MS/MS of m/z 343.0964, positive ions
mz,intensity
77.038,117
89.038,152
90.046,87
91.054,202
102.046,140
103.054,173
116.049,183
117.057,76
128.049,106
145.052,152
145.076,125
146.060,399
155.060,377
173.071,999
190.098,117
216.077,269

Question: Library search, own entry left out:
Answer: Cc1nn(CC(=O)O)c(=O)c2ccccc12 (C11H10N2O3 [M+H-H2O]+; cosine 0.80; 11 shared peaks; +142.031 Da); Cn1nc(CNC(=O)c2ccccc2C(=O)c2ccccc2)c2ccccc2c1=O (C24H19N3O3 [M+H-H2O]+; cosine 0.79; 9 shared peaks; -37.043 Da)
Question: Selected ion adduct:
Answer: [M+H]+
Question: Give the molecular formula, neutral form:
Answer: C17H15ClN4O2
Question: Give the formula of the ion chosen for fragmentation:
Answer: C17H16ClN4O2+
Question: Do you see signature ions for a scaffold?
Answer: 77.038 = phenyl
Question: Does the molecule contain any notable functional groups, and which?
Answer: urea, benzene ring, aryl chloride
Question: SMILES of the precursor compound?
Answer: Cn1nc(CNC(=O)Nc2ccccc2Cl)c2ccccc2c1=O
Question: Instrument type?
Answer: Orbitrap ID-X, MSn scans merged into one pseudo-MS2
Question: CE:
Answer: merged NCE 15/20/40/60
